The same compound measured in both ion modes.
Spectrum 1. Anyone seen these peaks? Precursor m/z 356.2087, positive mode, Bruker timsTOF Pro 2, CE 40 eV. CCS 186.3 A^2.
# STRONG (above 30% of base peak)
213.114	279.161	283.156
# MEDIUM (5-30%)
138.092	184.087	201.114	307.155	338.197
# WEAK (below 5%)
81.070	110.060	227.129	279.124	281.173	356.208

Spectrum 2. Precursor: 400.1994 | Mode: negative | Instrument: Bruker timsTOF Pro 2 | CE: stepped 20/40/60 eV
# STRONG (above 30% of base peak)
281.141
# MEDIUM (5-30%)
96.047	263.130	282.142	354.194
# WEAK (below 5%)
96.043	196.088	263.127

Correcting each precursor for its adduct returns 355.2014 from 356.2087 as [M+H]+; 355.2012 from 400.1994 as [M+HCOO]-.
formula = C19H25N5O2
fragments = from the [M+H]+ precursor, 338.197 C19H24N5O+; 283.156 C16H19N4O+; 279.161 C17H19N4+; 213.114 C12H13N4+; 138.092 C8H12NO+
smiles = CNC(=O)CC1(O)CCCN(c2nc(-c3cccnc3)nc(C)c2C)C1
